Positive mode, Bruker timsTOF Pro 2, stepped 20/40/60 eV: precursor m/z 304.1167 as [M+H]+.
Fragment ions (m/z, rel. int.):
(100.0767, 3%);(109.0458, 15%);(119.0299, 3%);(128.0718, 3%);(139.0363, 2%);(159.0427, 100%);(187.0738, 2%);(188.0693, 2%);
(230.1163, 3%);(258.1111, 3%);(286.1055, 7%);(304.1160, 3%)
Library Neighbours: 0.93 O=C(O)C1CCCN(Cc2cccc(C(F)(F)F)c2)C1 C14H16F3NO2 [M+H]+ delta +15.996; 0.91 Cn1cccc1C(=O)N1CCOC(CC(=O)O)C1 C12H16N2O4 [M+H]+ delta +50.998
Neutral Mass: 303.1082
Formula: C14H16F3NO3
Fragments: 286.1055 C14H15F3NO2+; 159.0427 C8H6F3+; 128.0718 C6H10NO2+
Smiles: CN(Cc1cccc(C(F)(F)F)c1)C(=O)C(C)(C)C(=O)O
